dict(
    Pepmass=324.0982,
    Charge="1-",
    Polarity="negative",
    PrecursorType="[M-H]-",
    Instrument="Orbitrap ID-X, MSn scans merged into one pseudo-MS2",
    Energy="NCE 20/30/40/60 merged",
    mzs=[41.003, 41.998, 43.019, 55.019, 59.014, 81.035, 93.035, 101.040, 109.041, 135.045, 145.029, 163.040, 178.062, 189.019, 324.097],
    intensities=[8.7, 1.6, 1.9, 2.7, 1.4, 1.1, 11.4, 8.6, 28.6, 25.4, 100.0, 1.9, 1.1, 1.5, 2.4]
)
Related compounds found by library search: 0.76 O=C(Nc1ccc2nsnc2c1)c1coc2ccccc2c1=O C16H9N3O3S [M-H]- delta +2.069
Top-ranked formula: C17H15N3O4
Can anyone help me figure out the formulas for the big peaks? 145.029 C9H5O2-; 109.041 C5H5N2O-; 101.040 C8H5-; 41.003 C2HO-
Structure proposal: Cc1ccc(=O)n(CCNC(=O)c2cc(=O)c3ccccc3o2)n1
